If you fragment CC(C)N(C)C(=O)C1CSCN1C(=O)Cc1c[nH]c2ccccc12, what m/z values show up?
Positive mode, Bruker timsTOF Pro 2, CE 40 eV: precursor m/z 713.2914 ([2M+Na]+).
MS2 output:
strong (>30%): 273.0695 [C14H13N2O2S+] 368.1402 [C18H23N3NaO2S+]
medium (5-30%): 130.0642 [C9H8N+] 163.1128 189.1037
Ion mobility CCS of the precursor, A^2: 247.4
